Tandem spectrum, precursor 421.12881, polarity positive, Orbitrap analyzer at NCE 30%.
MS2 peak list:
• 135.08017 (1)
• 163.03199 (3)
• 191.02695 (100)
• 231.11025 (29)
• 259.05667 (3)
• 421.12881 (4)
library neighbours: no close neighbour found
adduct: [M+H]+
neutral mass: 420.1232
formula: C20H19F3N4OS
fragments: 231.11025 C11H14F3N2+; 191.02695 C9H7N2OS+; 163.03199 C8H7N2S+
smiles: O=C(CSc1nc2ccccc2[nH]1)N1CCN(c2cccc(C(F)(F)F)c2)CC1
name: 2-[(2-oxo-2-{4-[3-(trifluoromethyl)phenyl]-1-piperazinyl}ethyl)sulfanyl]-1H-benzimidazole
